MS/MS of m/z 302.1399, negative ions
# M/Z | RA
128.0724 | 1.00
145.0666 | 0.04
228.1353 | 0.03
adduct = [M-H]-
candidate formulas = C17H21NO4 (+0.4 ppm), C11H22N5O3P (+3.8 ppm), C18H22FNS (+4.9 ppm); 23 CHNOPSFCl formulas within 10 ppm
formula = C17H21NO4
fragments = 145.0666 C10H9O-, 128.0724 C6H10NO2-
rdbe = 8
smiles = C(C(=O)N1CCCCC1C(=O)O)C1OCCc2ccccc21
instrument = Bruker timsTOF Pro 2
collision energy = 40 eV
ccs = 176.6
